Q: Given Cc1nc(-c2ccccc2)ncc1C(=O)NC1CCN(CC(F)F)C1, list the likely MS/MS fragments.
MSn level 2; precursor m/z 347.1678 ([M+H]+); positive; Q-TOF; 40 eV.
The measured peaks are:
134.0784, 4 <C6H10F2N+>;
142.0656, 5;
156.0454, 2;
169.0770, 19;
197.0718, 100 <C12H9N2O+>
